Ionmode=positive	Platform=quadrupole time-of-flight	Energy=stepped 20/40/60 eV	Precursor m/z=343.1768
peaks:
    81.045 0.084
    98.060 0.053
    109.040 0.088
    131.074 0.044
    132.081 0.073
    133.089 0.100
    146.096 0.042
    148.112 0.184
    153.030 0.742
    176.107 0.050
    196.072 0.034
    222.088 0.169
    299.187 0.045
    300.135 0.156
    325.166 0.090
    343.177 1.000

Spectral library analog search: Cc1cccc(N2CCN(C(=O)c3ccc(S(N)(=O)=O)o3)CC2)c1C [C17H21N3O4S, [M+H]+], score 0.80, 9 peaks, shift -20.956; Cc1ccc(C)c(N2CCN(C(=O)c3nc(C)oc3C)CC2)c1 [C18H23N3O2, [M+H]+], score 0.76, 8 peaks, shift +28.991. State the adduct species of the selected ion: [M+H]+. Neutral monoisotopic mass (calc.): 342.1692. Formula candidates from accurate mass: C18H22N4O3 (+1.0 ppm), C14H28ClFN2O4 (-7.7 ppm), C15H32Cl2N2S (+9.3 ppm); 49 CHNOPSFCl formulas within 10 ppm. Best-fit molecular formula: C18H22N4O3. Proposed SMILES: Cc1ccc(N2CCN(C(=O)c3cc(C(=O)O)nn3C)CC2)c(C)c1.
